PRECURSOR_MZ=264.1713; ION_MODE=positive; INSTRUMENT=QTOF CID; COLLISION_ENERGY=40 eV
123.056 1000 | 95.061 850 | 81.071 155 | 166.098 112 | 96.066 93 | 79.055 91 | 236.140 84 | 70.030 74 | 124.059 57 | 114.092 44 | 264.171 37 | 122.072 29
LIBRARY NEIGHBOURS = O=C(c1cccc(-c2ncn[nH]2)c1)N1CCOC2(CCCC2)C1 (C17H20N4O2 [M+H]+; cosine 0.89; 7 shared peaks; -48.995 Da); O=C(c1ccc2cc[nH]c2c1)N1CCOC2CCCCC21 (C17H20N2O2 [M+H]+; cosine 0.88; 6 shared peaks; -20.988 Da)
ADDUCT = [M+H]+
FORMULA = C14H21N3O2
GROUPS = amide; morpholine; pyrazole
SMILES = Cn1nccc1CC(=O)N1CCOCC1C1CCC1
